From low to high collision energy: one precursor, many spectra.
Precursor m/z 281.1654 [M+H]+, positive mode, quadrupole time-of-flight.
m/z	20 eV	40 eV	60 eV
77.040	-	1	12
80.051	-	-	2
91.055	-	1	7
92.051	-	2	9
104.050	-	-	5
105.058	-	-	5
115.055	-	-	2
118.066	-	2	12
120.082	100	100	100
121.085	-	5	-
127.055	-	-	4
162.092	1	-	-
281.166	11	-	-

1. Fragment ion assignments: 120.082 C8H10N+, 118.066 C8H8N+, 77.040 C6H5+
2. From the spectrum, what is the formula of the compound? C18H20N2O
3. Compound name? (1S,2S)-N-[2-(3-methylpyridin-4-yl)ethyl]-2-phenylcyclopropane-1-carboxamide
4. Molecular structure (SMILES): Cc1cnccc1CCNC(=O)C1CC1c1ccccc1
